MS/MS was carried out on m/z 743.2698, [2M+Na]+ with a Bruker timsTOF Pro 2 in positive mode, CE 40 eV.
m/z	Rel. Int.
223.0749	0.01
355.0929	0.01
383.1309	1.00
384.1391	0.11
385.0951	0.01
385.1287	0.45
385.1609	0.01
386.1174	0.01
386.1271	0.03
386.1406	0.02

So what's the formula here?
C20H22ClFN2O
Proposed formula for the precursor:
C40H44Cl2F2N4NaO2+
What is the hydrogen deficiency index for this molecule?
10
